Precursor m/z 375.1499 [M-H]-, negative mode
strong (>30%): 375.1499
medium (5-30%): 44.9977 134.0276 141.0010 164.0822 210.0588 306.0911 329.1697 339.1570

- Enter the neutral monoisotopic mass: 376.1569
- Composition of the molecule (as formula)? C18H24N4O3S
- Structure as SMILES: S(=O)(=O)(c1cccc(C(=O)NCCCc2cnn(C)c2)c1)N1CCCC1
- Instrument: Orbitrap ID-X
- Collision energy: NCE 20%
